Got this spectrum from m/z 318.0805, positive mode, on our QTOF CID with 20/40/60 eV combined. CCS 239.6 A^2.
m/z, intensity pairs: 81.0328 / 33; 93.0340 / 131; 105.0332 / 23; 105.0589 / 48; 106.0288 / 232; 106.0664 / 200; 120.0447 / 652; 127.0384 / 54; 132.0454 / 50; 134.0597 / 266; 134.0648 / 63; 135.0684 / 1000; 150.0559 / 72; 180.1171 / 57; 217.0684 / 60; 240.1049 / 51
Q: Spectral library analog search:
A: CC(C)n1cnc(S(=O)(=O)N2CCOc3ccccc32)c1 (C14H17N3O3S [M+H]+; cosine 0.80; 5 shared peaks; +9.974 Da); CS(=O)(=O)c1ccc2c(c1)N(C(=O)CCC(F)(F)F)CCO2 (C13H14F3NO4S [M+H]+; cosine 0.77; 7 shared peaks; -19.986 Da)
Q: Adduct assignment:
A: [M+H]+
Q: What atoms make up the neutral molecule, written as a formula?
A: C16H15NO4S
Q: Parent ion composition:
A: C16H16NO4S+
Q: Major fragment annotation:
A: 135.0684 C8H9NO+; 134.0597 C8H8NO+; 132.0454 C8H6NO+; 120.0447 C7H6NO+; 106.0664 C7H8N+; 106.0288 C6H4NO+; 105.0589 C7H7N+; 93.0340 C6H5O+
Q: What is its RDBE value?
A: 10
Q: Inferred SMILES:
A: O=S(=O)(c1ccc2c(c1)CCO2)N1CCOc2ccccc21
Q: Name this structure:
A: 4-(2,3-dihydro-1-benzofuran-5-sulfonyl)-3,4-dihydro-2H-1,4-benzoxazine
